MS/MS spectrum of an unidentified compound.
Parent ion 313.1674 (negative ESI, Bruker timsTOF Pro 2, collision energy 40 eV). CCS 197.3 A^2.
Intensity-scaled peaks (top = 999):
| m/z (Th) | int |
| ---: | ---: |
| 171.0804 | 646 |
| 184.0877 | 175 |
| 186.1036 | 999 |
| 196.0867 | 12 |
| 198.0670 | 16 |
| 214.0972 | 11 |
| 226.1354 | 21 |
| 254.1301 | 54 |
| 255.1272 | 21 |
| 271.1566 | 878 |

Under [M-H]-, neutral M equals 313.1674 + 1.0073 = 314.1747 Da.
formula_candidates=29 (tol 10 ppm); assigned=C17H22N4O2; error=+1.3 ppm; rdbe=9
The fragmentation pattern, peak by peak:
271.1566 C15H19N4O-, loss of ketene (C2H2O)
254.1301 C15H16N3O-, loss of C2H5NO
186.1036 C11H12N3-, loss of C6H9NO2
184.0877 C11H10N3-, loss of C6H11NO2
Proposed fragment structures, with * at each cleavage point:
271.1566 *NC(C)(C)C(=O)Nc1cc(-c2ccccc2C)nn1C
254.1301 *C(C)(C)C(=O)Nc1cc(-c2ccccc2C)nn1C
186.1036 *Nc1cc(-c2ccccc2C)nn1C
184.0877 *Nc1cc(-c2ccccc2C)nn1C
Identified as CC(=O)NC(C)(C)C(=O)Nc1cc(-c2ccccc2C)nn1C (molecular formula C17H22N4O2).
